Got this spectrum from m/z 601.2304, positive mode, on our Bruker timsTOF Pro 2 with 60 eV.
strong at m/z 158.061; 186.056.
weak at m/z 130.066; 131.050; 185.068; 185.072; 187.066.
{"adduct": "[2M+H]+", "neutral_mass": "300.1110", "formula": "C16H16N2O4", "precursor_ion": "C32H33N4O8+", "groups": "carboxylic acid; amide; benzene ring; pyridine", "smiles": "Cc1c(C(=O)NC2CC(C(=O)O)C2)[nH]c(=O)c2ccccc12"}
